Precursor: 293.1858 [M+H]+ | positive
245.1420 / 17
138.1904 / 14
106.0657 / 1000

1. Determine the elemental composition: C16H24N2O3
2. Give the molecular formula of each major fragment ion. 106.0657 C7H8N+
3. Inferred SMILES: N1(Cc2ccc(C(N)=O)cc2)CC(COC)OC(C)(C)C1
4. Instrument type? Bruker timsTOF Pro 2
5. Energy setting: 60 eV
6. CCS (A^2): 192.2
